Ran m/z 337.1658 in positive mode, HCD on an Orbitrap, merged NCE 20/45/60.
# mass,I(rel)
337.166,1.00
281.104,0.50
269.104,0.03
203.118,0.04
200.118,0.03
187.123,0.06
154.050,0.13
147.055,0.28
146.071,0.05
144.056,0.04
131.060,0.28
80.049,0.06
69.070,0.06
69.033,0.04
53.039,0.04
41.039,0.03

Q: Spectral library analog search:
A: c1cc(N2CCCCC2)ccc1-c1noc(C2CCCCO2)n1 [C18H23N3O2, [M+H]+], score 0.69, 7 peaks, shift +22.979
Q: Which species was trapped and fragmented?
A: [M+H]+
Q: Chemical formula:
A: C19H20N4O2
Q: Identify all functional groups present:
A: aniline nitrogen; benzene ring; piperidine
Q: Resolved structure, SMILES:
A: c1cc(N2CCCCC2)ccc1-c1noc(-c2cc(C3CC3)on2)n1
